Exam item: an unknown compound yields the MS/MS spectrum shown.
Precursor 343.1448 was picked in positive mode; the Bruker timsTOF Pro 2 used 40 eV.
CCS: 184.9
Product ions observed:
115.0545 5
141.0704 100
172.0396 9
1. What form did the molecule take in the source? [M+H]+
2. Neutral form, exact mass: 342.1368
3. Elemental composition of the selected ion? C22H19N2O2+
4. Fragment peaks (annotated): 172.0396 C10H6NO2+; 141.0704 C11H9+
5. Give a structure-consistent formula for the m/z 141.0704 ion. C11H9+
6. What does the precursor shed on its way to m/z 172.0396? C12H13N
7. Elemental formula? C22H18N2O2
8. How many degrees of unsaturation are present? 15
9. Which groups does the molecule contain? amide; benzene ring
10. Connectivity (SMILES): CN(Cc1cccc2ccccc12)C(=O)c1ccc(-c2cnco2)cc1
